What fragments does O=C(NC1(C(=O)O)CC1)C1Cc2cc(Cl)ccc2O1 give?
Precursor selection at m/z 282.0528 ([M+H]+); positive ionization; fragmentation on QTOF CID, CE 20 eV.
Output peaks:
84.0453	3 "C4H6NO+"
102.0558	4 "C4H8NO2+"
125.0158	3 "C7H6Cl+"
153.0110	23 "C8H6ClO+"
181.0059	8 "C9H6ClO2+"
236.0479	100 "C12H11ClNO2+"
264.0429	25 "C13H11ClNO3+"
CCS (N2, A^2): 162.7
